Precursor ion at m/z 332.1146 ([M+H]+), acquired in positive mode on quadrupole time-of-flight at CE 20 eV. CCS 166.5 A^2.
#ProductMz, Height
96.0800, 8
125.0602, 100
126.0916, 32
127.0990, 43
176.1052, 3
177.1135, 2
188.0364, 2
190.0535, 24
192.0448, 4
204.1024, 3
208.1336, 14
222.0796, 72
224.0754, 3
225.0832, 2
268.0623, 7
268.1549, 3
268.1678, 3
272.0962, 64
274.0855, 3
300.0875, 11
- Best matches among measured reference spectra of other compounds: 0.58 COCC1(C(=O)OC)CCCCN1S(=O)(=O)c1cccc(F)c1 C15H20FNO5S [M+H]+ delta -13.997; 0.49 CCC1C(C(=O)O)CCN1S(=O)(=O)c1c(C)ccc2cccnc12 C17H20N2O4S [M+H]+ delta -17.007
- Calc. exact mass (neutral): 331.1090
- What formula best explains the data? C14H21NO6S
- Interpreted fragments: 272.0962 C12H18NO4S+, 222.0796 C8H16NO4S+, 127.0990 C7H13NO+, 126.0916 C7H12NO+, 125.0602 C7H9O2+
- Write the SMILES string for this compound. COCC1(C(=O)OC)CCCCN1S(=O)(=O)c1ccc(C)o1
